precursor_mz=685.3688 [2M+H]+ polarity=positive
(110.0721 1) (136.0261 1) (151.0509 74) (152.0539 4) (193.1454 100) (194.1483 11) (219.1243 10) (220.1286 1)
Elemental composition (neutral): C17H22N6O2. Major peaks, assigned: 219.1243 C11H15N4O+; 193.1454 C10H17N4+; 151.0509 C7H7N2O2+. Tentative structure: COc1ccc(NC(=O)N2CCC(c3nnc4n3CCC4)CC2)cn1. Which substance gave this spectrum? N-(6-methoxypyridin-3-yl)-4-{5H,6H,7H-pyrrolo[2,1-c][1,2,4]triazol-3-yl}piperidine-1-carboxamide. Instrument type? Bruker timsTOF Pro 2. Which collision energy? 60 eV. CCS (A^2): 244.2.
